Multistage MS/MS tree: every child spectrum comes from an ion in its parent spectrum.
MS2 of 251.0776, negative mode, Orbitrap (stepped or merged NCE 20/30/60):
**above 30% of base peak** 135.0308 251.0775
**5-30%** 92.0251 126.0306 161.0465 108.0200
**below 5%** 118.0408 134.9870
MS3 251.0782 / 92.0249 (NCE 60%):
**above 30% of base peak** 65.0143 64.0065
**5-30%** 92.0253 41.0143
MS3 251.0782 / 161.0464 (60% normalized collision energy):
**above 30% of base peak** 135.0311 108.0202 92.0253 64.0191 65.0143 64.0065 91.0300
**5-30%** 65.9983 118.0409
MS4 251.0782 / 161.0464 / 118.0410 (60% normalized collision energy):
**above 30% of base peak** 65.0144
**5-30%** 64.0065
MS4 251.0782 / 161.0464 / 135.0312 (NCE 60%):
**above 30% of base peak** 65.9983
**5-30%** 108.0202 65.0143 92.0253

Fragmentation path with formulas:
C10H11N4O4-, minus C3H6O3 gives C7H5N4O-, minus CHNO gives C6H4N3-
C10H11N4O4-, minus C3H6O3 gives C7H5N4O-, minus C2H2 gives C5H3N4O-
Precursor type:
[M-H]-
Empirical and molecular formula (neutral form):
C10H12N4O4
Superclass/class:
Purine 2-deoxyribonucleosides
Origin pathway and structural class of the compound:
Carbohydrates > Nucleosides
Library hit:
2'-Deoxyinosine
Q: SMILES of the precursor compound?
O=c1nc[nH]c2c1ncn2C1CC(O)C(CO)O1
